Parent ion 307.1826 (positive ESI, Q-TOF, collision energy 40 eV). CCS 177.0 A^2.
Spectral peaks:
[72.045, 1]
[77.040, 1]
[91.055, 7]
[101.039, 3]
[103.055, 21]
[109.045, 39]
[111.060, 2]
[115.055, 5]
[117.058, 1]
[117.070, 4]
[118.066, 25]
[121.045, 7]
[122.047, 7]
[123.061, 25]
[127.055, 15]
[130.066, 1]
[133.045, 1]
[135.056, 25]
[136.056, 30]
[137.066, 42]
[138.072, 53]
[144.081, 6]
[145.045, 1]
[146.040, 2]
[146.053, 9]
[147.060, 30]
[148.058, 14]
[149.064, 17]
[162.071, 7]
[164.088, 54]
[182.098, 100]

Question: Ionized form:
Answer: [M+H]+
Question: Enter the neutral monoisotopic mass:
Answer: 306.1744
Question: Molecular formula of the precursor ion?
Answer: C17H24FN2O2+
Question: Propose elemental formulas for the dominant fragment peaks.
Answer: 182.098 C10H13FNO+; 164.088 C10H11FN+; 147.060 C10H8F+; 138.072 C8H9FN+; 136.056 C8H7FN+; 135.056 C7H7N2O+; 123.061 C8H8F+; 109.045 C7H6F+
Question: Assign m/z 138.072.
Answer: C8H9FN+
Question: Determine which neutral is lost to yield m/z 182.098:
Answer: C7H11NO
Question: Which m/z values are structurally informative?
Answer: 109.045 = fluorobenzyl
Question: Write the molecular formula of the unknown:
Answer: C17H23FN2O2
Question: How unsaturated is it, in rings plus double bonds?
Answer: 7
Question: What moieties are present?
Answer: urea; benzene ring; morpholine; aryl fluoride
Question: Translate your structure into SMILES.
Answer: O=C(NCCC1CCC1)N1CCOC(c2cccc(F)c2)C1
